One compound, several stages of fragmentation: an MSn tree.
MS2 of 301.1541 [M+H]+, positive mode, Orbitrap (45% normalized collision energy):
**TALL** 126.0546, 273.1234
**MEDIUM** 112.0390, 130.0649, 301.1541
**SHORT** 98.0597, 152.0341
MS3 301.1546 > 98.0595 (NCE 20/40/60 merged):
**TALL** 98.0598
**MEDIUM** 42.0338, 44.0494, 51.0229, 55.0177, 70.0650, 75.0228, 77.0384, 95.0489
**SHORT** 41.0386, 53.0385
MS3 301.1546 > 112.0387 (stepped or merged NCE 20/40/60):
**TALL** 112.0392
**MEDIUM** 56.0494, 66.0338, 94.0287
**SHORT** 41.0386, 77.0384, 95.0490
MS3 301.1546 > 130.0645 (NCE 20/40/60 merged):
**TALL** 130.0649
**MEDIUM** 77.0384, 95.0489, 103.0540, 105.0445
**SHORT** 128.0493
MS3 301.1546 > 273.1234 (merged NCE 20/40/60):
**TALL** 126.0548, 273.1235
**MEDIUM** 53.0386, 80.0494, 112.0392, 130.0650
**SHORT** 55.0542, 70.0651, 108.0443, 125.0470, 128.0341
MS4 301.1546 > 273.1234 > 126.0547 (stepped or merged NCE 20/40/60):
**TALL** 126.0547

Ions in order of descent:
C17H21N2O3+ -(C12H13NO2)-> C5H8NO+
C17H21N2O3+ -(C8H13NO3)-> C9H8N+
C17H21N2O3+ -(C2H4)-> C15H17N2O3+ -(C9H9NO)-> C6H8NO2+
formula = C17H20N2O3
smiles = CCOc1cn(C)c(C(=O)Nc2ccccc2CC)cc1=O
